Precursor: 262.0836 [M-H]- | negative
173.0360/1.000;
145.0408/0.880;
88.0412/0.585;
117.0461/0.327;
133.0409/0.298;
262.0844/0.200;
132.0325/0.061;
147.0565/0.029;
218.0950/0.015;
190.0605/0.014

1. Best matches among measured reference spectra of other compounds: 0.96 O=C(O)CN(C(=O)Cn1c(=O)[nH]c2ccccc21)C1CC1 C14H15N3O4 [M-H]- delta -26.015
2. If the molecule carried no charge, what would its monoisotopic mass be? 263.0906
3. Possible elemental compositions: C12H13N3O4 (+1.0 ppm), C10H15F2N3OS (+1.9 ppm), C13H9N7 (-4.1 ppm); 20 CHNOPSFCl formulas within 10 ppm
4. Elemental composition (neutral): C12H13N3O4
5. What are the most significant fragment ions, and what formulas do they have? 173.0360 C9H5N2O2-; 145.0408 C8H5N2O-; 133.0409 C7H5N2O-; 132.0325 C7H4N2O-; 117.0461 C7H5N2-; 88.0412 C3H6NO2-
6. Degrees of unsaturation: 8
7. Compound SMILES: CC(NC(=O)Cn1c(=O)[nH]c2ccccc21)C(=O)O
8. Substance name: (2S)-2-[2-(2-oxo-2,3-dihydro-1H-1,3-benzodiazol-1-yl)acetamido]propanoic acid
9. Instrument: Bruker timsTOF Pro 2
10. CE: stepped 20/40/60 eV
11. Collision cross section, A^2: 157.4
